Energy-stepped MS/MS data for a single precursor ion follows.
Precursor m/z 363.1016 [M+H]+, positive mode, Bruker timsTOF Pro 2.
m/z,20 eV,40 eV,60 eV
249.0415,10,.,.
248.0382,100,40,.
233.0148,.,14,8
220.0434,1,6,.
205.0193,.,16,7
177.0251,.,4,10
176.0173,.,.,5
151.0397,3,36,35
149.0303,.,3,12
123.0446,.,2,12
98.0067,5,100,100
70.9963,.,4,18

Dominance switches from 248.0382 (C12H10NO3S+) to 98.0067 (C4H4NS+) across the collision energy range.
Q: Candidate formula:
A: C17H18N2O5S
Q: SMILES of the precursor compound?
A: COc1cc(C(=O)N2CCCC2C(=O)O)ccc1OCc1cscn1
